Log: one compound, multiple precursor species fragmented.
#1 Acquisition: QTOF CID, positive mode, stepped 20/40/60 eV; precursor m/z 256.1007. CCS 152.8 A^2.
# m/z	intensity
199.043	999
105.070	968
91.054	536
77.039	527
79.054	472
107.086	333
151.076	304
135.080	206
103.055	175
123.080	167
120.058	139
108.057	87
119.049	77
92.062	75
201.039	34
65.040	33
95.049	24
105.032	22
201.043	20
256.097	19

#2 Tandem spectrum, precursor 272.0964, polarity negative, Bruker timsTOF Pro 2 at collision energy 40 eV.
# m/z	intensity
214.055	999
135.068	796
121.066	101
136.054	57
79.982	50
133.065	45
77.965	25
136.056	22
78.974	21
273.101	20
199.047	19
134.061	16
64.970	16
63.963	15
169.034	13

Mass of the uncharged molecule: 273.1040 from 256.1007 as [M+H-H2O]+, 273.1037 from 272.0964 as [M-H]-.
formula: C12H19NO4S
fragments: from the [M+H-H2O]+ precursor, 199.043 C9H11O3S+; 107.086 C8H11+; 105.070 C8H9+; 91.054 C7H7+; 77.039 C6H5+
smiles: COc1cc(C)c(C)cc1S(=O)(=O)NCC(C)O
